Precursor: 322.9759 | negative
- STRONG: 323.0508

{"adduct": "[M+Cl]-", "candidate_formulas": "C11H10Cl2N2O3 (-1.2 ppm), C6H7ClF2N4O5 (-2.8 ppm), C15H9FOS2 (-4.8 ppm); 27 CHNOPSFCl formulas within 5 ppm", "formula": "C11H10Cl2N2O3", "instrument": "Orbitrap ID-X", "collision_energy": "NCE 20%"}
